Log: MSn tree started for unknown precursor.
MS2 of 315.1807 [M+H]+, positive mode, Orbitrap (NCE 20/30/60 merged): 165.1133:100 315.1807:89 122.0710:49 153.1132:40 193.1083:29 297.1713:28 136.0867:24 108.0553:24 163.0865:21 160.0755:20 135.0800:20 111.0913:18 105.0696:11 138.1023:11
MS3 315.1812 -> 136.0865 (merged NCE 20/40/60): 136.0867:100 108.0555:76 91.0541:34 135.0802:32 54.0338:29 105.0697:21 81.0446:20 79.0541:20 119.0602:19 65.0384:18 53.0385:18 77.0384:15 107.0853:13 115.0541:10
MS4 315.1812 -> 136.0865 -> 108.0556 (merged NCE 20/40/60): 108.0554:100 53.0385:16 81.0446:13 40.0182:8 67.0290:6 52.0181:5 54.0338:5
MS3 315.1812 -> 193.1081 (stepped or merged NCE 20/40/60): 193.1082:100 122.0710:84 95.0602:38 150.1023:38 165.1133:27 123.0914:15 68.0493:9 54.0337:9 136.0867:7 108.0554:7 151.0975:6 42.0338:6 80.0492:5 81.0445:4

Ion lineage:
C17H23N4O2+ -(C10H13NO2)-> C7H10N3+ -(C2H4)-> C5H6N3+
C17H23N4O2+ -(C8H10O)-> C9H13N4O+
Which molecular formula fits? C17H22N4O2
SMILES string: CCn1ncc(C=NNC(=O)COc2cc(C)cc(C)c2)c1C
